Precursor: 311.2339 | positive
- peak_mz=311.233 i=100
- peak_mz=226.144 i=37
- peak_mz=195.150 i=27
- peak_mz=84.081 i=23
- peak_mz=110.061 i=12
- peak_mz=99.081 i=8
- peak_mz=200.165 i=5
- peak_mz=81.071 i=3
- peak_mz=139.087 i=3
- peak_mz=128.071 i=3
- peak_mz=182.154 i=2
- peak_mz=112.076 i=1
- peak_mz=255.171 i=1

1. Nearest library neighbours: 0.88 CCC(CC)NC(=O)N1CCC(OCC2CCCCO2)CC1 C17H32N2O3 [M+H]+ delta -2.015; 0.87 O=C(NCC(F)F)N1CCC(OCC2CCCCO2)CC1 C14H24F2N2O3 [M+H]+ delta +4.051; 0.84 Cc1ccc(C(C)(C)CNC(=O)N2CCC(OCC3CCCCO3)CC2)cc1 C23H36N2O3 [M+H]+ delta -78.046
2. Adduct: [M+H]+
3. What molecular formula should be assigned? C17H30N2O3
4. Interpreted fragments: 226.144 C12H20NO3+; 200.165 C11H22NO2+; 195.150 C11H19N2O+; 139.087 C7H11N2O+; 110.061 C6H8NO+; 99.081 C6H11O+; 84.081 C5H10N+; 81.071 C6H9+
5. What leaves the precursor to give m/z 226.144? C5H11N
6. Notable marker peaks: 84.081 = tetrahydropyridinium (piperidine type)
7. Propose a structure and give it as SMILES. O=C(NCCC1CC1)N1CCC(OCC2CCCCO2)CC1
8. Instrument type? Bruker timsTOF Pro 2
9. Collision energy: 20 eV
10. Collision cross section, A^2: 172.8
